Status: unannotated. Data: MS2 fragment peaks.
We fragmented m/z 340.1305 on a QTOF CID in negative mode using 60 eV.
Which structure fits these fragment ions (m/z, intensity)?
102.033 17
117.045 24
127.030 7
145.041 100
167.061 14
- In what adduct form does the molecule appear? [M-H]-
- Which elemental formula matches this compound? C18H19N3O4
- Structure, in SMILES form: CCc1ccc(C(COC)NC(=O)c2n[nH]c(=O)c3ccccc23)o1
